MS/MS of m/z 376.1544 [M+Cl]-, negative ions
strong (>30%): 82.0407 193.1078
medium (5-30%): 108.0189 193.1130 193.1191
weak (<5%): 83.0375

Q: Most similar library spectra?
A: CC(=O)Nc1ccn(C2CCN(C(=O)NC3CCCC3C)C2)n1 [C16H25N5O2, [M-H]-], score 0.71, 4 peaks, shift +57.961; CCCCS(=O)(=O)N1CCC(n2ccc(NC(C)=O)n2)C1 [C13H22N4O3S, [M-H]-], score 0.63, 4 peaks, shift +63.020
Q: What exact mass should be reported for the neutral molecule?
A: 341.1852
Q: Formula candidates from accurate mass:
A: C18H23N5O2 (-0.5 ppm), C11H28N5O5P (+6.4 ppm), C16H22F3N5 (+6.6 ppm), C18H28FNO2S (+7.4 ppm); 29 CHNOPSFCl formulas within 10 ppm
Q: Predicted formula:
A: C18H23N5O2
Q: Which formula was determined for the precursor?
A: C18H23ClN5O2-
Q: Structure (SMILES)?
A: NC(=O)N1CCCC(C(=O)Nc2ccnn2CCc2ccccc2)C1
Q: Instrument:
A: Bruker timsTOF Pro 2
Q: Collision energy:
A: 60 eV
Q: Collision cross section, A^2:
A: 187.8
